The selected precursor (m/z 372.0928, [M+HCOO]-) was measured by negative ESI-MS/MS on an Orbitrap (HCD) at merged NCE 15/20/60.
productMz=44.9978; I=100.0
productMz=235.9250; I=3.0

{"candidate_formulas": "C13H12F3N5O2 (+0.9 ppm), C14H17NO8 (-2.5 ppm), C9H19FN5O3PS (+4.8 ppm); 29 CHNOPSFCl formulas within 5 ppm", "formula": "C13H12F3N5O2", "rdbe": "9", "smiles": "Cn1cc(C(=O)N2CC(Oc3ccnc(C(F)(F)F)c3)C2)nn1"}
